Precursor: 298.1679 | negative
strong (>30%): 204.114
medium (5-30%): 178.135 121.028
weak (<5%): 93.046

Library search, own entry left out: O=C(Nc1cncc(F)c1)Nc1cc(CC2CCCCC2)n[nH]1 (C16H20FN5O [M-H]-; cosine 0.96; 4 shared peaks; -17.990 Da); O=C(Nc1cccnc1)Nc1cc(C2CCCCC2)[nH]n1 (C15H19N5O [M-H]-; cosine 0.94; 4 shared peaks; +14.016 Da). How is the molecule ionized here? [M-H]-. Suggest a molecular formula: C16H21N5O. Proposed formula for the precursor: C16H20N5O-. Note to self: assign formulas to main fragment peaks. 204.114 C11H14N3O-, 178.135 C10H16N3-, 121.028 C5H3N3O-. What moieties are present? urea; pyridine; pyrazole. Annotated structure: O=C(Nc1cccnc1)Nc1cc(CC2CCCCC2)n[nH]1. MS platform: Bruker timsTOF Pro 2. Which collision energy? 40 eV. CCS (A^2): 181.7.
